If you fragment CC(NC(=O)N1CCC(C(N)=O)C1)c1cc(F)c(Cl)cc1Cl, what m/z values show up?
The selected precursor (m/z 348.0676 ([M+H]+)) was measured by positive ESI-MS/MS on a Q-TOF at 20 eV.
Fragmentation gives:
98.060:11[C5H8NO+] 115.087:10[C5H11N2O+] 124.040:8[C6H6NO2+] 141.066:100[C6H9N2O2+] 158.093:61[C6H12N3O2+] 190.983:18[C8H6Cl2F+] 331.042:2[C14H14Cl2FN2O2+] 348.068:5[C14H17Cl2FN3O2+]
CCS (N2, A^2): 174.7
